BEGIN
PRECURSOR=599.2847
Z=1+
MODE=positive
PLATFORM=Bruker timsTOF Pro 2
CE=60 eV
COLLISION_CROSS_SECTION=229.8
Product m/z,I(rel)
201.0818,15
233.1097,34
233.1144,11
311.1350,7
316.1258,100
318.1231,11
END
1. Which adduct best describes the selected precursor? [2M+Na]+
2. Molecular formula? C16H20N2O3
3. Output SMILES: CC1Cc2ccccc2N1C(=O)CN1CCC(C(=O)O)C1
